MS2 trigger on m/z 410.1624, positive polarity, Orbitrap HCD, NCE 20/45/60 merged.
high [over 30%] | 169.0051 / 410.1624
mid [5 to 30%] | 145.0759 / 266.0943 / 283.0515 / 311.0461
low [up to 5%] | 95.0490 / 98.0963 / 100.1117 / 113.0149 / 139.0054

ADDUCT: [M+H]+
FORMULA: C23H24ClN3O2
SMILES: COc1ccc(Cl)cc1C(=O)N1CCC(Cn2ccnc2-c2ccccc2)CC1
